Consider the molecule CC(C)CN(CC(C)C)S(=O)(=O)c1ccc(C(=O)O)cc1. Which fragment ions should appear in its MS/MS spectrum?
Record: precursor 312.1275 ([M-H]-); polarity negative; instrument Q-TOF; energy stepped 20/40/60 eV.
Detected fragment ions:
ABUNDANT: 139.9940 [C6H4O2S-]; 268.1381 [C14H22NO2S-]; 312.1282 [C15H22NO4S-]
LESS ABUNDANT: 76.0320 [C6H4-]; 192.1068 [C8H18NO2S-]
CCS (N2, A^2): 182.6
